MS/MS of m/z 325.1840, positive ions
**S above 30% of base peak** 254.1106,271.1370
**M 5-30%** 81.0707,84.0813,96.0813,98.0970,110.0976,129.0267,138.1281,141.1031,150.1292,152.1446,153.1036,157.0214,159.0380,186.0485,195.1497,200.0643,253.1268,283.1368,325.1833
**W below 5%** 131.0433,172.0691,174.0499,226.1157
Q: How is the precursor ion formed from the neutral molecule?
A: [M+H]+
Q: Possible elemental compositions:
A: C16H22F2N4O (+1.7 ppm), C16H30F2S2 (+3.2 ppm), C9H19F3N10 (+6.5 ppm); 28 CHNOPSFCl formulas within 10 ppm
Q: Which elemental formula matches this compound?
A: C16H22F2N4O
Q: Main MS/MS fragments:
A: 271.1370 C12H17F2N4O+; 254.1106 C12H14F2N3O+; 186.0485 C7H6F2N3O+
Q: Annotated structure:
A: C1C(CNC(=O)c2cc(C(F)F)ncn2)CCCN1CC1CC1
Q: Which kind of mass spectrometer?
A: Bruker timsTOF Pro 2
Q: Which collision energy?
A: 40 eV
Q: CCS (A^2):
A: 181.7
